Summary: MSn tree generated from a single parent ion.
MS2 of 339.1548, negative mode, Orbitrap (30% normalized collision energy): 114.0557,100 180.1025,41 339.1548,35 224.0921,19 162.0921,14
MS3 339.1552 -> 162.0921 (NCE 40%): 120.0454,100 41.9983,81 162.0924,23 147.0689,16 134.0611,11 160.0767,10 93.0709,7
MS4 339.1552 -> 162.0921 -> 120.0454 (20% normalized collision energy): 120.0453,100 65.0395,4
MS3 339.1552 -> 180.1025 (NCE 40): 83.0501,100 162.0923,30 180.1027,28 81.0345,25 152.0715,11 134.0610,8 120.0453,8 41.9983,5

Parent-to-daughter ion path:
C16H23N2O6- -(C6H11NO5)-> C10H12NO- -(C3H6)-> C7H6NO-
C16H23N2O6- -(C6H9NO4)-> C10H14NO2-
adduct: [M-H]-
formula: C16H24N2O6
class: Carboxylic acids and derivatives / Amino acids, peptides, and analogues
smiles: O=C(O)C1CCCN1C(=O)CCCCC(=O)N1CCCC1C(=O)O
name: Miridesap
